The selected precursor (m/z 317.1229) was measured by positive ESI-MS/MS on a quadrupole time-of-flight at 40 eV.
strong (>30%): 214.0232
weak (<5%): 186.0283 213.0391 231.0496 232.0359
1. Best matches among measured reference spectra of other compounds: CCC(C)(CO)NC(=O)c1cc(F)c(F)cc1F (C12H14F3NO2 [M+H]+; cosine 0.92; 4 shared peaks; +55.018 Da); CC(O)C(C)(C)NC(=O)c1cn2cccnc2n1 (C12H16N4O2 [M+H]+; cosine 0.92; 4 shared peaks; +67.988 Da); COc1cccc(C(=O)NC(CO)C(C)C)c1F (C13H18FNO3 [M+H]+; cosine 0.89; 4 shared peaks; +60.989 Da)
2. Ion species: [M+H]+
3. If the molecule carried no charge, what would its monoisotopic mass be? 316.1147
4. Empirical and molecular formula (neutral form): C13H15F3N4O2
5. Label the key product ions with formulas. 214.0232 C8H3F3N3O+; 213.0391 C8H4F3N4+
6. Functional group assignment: amide; alcohol; imidazole; trifluoromethyl
7. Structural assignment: n12ccncc1c(C(=O)NC(CO)C(C)C)nc2C(F)(F)F
8. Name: N-[(2S)-1-hydroxy-3-methylbutan-2-yl]-3-(trifluoromethyl)imidazo[1,5-a]pyrazine-1-carboxamide
